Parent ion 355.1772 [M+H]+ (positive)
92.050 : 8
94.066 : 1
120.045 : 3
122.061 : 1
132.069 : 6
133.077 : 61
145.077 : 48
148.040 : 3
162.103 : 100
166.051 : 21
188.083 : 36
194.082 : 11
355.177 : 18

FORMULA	C19H22N4O3
PRECURSOR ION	C19H23N4O3+
RDBE	11
SMILES	c1(CCNC(=O)c2[nH]c(C)c(C(=O)OCC)c2C)nc2ccccc2[nH]1
INSTRUMENT	Bruker timsTOF Pro 2
COLLISION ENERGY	stepped 20/40/60 eV
CCS	194.2
